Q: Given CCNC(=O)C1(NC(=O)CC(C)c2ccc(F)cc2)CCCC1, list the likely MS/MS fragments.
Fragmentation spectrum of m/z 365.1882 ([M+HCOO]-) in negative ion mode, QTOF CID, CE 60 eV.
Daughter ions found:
155.120 (100), 110.063 (28), 138.093 (17), 82.068 (7), 80.051 (4), 127.089 (3), 132.061 (2)
Collision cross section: 185.9
